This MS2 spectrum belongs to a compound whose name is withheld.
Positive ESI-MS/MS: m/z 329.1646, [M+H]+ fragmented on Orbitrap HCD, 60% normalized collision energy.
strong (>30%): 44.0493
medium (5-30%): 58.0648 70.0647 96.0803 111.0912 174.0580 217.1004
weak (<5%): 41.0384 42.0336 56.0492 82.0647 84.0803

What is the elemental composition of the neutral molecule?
C14H24N4O3S
Functional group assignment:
tertiary amine, sulfonamide, piperidine
Enter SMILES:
CC(C)c1noc(CN2CCC(NS(=O)(=O)C3CC3)CC2)n1
